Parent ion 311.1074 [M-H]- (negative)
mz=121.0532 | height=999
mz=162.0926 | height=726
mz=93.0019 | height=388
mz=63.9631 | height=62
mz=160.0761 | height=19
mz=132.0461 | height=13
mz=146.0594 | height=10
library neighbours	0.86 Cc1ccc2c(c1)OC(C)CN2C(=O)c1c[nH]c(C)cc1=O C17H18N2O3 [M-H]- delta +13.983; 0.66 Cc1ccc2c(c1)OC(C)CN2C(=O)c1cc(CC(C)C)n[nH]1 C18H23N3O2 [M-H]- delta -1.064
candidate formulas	C14H20N2O4S (+1.0 ppm), C15H13FN6O (+3.8 ppm), C12H17FN6OS (-7.0 ppm), C10H22ClN4O3P (+9.2 ppm); 51 CHNOPSFCl formulas within 10 ppm
formula	C14H20N2O4S
precursor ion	C14H19N2O4S-
groups	amide, sulfonamide, benzene ring
name	N-[2-(2,7-dimethyl-3,4-dihydro-2H-1,4-benzoxazin-4-yl)-2-oxoethyl]ethane-1-sulfonamide
smiles	CCS(=O)(=O)NCC(=O)N1CC(C)Oc2cc(C)ccc21
instrument	Bruker timsTOF Pro 2
collision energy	40 eV
ccs	172.1
